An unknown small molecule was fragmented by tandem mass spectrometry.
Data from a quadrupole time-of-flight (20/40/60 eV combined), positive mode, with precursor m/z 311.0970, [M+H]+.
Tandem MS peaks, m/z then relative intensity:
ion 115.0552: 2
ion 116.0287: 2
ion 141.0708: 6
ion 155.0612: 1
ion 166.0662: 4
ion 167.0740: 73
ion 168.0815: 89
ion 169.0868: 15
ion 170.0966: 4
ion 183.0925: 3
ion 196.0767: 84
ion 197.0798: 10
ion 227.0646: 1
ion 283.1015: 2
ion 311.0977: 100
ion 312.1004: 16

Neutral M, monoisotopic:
310.0888
Dominant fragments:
196.0767 C13H10NO+, 170.0966 C12H12N+, 168.0815 C12H10N+, 167.0740 C12H9N+, 166.0662 C12H8N+
m/z 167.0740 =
C12H9N+
Name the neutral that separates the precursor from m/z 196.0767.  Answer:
C3H5N3S
Give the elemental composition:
C16H14N4OS
What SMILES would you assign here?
Cc1nnc(NC(=O)c2c3c(nc4ccccc24)CCC3)s1
Record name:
N-(5-methyl-1,3,4-thiadiazol-2-yl)-1H,2H,3H-cyclopenta[b]quinoline-9-carboxamide
